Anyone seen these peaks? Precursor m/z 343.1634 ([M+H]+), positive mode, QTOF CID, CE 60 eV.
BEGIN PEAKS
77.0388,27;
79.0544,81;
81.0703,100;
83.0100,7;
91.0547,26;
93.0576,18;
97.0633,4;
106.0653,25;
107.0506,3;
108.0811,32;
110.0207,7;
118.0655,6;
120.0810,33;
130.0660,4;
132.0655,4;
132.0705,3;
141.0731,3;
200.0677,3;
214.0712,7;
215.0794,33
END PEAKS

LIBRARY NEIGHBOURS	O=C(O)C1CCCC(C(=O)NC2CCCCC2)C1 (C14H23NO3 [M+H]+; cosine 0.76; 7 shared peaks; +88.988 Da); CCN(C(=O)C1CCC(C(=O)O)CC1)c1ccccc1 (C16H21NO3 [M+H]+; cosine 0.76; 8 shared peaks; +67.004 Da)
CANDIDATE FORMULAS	C17H21F3N2O2 (+1.8 ppm), C14H22N4O6 (+6.4 ppm), C17H27ClN2OS (+8.4 ppm); 55 CHNOPSFCl formulas within 10 ppm
FORMULA	C17H21F3N2O2
FRAGMENTS	215.0794 C10H10F3N2+; 120.0810 C8H10N+; 108.0811 C7H10N+; 106.0653 C7H8N+; 91.0547 C7H7+; 81.0703 C6H9+; 79.0544 C6H7+; 77.0388 C6H5+
GROUPS	amide; alcohol; tertiary amine; benzene ring; trifluoromethyl
SMILES	O=C(Nc1cccc2c1CN(CC(F)(F)F)C2)C1CCC(O)CC1
